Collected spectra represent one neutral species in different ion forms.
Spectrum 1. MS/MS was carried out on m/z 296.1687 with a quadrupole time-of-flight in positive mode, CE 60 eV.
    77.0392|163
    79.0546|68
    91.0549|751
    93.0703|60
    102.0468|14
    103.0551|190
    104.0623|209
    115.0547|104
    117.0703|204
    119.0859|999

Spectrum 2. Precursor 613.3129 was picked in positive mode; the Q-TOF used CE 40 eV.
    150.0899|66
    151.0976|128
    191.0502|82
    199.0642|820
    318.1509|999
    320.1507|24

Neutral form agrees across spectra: 295.1614 from 296.1687 as [M+H]+, 295.1618 from 613.3129 as [2M+Na]+.
formula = C16H25NO2S
fragments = from the [M+H]+ precursor, 119.0859 C9H11+, 117.0703 C9H9+, 104.0623 C8H8+, 103.0551 C8H7+, 91.0549 C7H7+
smiles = C(c1cc(C)ccc1C)S(=O)C(C)C(=O)NC(C)(C)C
